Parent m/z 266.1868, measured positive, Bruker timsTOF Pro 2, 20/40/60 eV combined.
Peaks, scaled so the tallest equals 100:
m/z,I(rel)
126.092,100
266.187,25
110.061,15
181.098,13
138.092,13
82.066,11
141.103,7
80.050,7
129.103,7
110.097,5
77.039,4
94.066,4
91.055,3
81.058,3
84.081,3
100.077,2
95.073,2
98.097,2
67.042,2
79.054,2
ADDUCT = [M+H]+
FORMULA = C14H23N3O2
SMILES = CCc1noc(CC)c1CNC(=O)NC1CC(C)C1
